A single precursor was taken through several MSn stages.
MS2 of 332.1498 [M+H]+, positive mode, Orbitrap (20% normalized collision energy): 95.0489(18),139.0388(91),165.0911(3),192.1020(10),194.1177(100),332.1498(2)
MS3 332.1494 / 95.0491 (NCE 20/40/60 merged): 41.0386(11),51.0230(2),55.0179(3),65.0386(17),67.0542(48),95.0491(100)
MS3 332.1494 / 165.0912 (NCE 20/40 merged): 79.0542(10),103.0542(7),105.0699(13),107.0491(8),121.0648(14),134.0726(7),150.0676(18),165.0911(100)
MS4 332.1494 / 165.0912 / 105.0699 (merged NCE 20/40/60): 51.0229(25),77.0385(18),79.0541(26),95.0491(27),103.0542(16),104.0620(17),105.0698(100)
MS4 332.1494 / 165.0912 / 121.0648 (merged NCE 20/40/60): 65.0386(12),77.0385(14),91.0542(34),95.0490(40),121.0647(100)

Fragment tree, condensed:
C18H22NO5+, minus C12H15NO4 gives C6H7O+
C18H22NO5+, minus C8H9NO3 gives C10H13O2+, minus C2H4O2 gives C8H9+
C18H22NO5+, minus C8H9NO3 gives C10H13O2+, minus C2H4O gives C8H9O+
{"formula": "C18H21NO5", "smiles": "COc1cc2c(cc1OC)CN(C(C)c1ccc(C(=O)O)o1)CC2"}
